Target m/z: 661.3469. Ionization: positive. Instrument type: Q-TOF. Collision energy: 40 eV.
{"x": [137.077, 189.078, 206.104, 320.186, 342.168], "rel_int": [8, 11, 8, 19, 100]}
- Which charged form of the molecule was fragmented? [2M+Na]+
- Formula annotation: C18H25NO4
- Detected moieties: carboxylic acid, amide, benzene ring, pyrrolidine
- Which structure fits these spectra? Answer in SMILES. CC(C)COc1ccc(CC(=O)N2CCC(C)(C(=O)O)C2)cc1
- Name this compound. 3-methyl-1-{2-[4-(2-methylpropoxy)phenyl]acetyl}pyrrolidine-3-carboxylic acid
